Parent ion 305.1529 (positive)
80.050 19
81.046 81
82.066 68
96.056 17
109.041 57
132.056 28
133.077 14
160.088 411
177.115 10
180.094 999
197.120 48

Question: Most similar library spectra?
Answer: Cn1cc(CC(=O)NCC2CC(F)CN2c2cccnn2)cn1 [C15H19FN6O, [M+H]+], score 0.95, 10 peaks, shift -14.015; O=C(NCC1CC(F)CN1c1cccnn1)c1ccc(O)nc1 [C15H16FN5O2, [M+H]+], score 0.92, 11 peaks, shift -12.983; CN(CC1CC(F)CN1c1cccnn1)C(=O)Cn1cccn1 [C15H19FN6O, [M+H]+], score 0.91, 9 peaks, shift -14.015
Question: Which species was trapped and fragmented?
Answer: [M+H]+
Question: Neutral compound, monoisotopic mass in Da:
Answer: 304.1448
Question: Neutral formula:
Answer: C14H17FN6O
Question: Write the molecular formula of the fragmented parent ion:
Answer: C14H18FN6O+
Question: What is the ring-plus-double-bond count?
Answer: 9
Question: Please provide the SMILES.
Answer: O=C(Cc1ccn[nH]1)NCC1CC(F)CN1c1cccnn1
Question: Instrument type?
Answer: Bruker timsTOF Pro 2
Question: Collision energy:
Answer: 40 eV
Question: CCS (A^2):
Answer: 168.4
